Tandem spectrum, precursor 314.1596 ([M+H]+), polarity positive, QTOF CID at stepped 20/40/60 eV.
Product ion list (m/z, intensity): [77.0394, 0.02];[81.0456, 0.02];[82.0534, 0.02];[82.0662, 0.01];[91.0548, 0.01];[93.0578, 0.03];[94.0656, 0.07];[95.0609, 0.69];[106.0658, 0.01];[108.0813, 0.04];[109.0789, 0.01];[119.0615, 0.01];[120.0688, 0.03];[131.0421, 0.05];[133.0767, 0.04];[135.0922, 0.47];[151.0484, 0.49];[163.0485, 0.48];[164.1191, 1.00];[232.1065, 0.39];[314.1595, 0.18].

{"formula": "C14H18F3N5", "smiles": "C1CC(c2cnn(C)c2)N(Cc2nccn2CC(F)(F)F)C1"}
